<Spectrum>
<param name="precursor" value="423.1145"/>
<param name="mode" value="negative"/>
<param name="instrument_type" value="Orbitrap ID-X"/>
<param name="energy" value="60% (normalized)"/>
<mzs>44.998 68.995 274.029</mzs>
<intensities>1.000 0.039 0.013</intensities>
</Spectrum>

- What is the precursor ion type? [M+HCOO]-
- What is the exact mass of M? 378.1167
- Which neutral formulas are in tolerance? C17H16F6N2O (-1.0 ppm), C28H14N2 (+1.6 ppm), C10H25ClFN6O2PS (-1.8 ppm), C14H20F2N4O4S (-2.7 ppm); 68 CHNOPSFCl formulas within 5 ppm
- Candidate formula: C17H16F6N2O
- Assign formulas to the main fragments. 68.995 CF3-
- Index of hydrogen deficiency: 8
- Which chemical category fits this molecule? 4-quinolinemethanols
- Best-matching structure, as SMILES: OC(c1cc(C(F)(F)F)nc2c(C(F)(F)F)cccc12)C1CCCCN1
- Compound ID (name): mefloquine
